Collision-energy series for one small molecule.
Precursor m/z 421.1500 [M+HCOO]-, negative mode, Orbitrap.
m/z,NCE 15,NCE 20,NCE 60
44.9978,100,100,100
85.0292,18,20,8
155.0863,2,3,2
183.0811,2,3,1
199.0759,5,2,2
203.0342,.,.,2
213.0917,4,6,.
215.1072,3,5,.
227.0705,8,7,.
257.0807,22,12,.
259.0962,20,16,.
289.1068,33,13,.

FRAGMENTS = 289.1068 C16H17O5-; 259.0962 C15H15O4-; 257.0807 C15H13O4-; 85.0292 C4H5O2-; 44.9978 CHO2-
FORMULA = C20H24O7
SMILES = C=C(C)C(=O)OC1C(C=O)=CCCC(CO)=CC2OC(=O)C(=C)C2C1OC
